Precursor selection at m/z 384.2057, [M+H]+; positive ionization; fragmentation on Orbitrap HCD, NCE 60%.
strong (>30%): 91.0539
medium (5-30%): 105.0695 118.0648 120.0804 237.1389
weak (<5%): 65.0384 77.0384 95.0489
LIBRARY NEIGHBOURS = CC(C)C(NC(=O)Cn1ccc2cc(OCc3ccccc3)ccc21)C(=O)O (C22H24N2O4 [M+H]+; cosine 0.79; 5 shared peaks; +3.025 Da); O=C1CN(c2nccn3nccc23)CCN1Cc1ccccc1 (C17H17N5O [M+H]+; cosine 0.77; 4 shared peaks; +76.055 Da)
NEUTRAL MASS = 383.1998
CANDIDATE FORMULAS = C20H25F4N3 (-0.1 ppm), C17H32ClF2N3S (+2.8 ppm), C25H25N3O (-3.5 ppm), C17H26FN5O4 (+4.0 ppm); 26 CHNOPSFCl formulas within 5 ppm
FORMULA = C25H25N3O
DIAGNOSTIC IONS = 91.0539 = benzyl/tropylium; 77.0384 = phenyl
RDBE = 15
SMILES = CC(=NN1C(=O)CN(Cc2ccccc2)C1c1ccc(C)cc1)c1ccccc1
NAME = 1-benzyl-2-(4-methylphenyl)-3-[(1-phenylethylidene)amino]-4-imidazolidinone
